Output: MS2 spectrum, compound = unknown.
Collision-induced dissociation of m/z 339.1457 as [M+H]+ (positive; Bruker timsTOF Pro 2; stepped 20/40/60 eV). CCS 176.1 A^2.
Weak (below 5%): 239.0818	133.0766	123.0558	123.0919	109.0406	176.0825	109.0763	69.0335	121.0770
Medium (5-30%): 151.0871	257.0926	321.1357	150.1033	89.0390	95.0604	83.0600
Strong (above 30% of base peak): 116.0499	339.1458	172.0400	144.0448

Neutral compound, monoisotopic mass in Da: 338.1379. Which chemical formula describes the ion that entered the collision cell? C18H19N4O3+. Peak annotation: 257.0926 C14H13N2O3+; 172.0400 C10H6NO2+; 151.0871 C8H11N2O+; 144.0448 C9H6NO+; 116.0499 C8H6N+. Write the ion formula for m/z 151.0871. C8H11N2O+. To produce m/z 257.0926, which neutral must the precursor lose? C4H6N2. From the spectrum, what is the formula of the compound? C18H18N4O3. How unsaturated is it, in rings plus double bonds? 12. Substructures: amide; phenol; benzene ring; pyridine; pyrazole. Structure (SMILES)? Cn1nccc1C1OCCC1NC(=O)c1cc(O)nc2ccccc12.
